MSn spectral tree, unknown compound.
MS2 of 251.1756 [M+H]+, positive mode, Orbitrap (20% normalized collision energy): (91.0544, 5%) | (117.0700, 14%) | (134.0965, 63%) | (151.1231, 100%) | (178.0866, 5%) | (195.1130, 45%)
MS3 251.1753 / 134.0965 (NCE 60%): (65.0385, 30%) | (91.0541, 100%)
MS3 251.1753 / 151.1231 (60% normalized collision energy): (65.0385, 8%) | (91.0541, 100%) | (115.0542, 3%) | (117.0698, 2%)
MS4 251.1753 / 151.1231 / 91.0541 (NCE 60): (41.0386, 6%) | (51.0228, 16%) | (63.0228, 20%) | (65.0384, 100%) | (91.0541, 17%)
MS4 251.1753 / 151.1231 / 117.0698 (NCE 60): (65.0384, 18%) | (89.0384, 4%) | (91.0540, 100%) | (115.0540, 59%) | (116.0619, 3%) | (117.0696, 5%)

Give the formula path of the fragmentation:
C14H23N2O2+, minus C5H11NO2 gives C9H12N+
C14H23N2O2+, minus C5H8O2 gives C9H15N2+, minus C2H8N2 gives C7H7+
C14H23N2O2+, minus C5H8O2 gives C9H15N2+, minus H6N2 gives C9H9+
{"formula": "C14H22N2O2", "class": "Benzenoids > Benzene and substituted derivatives > Phenethylamines", "smiles": "CC(C)(C)OC(=O)NC(CN)Cc1ccccc1"}
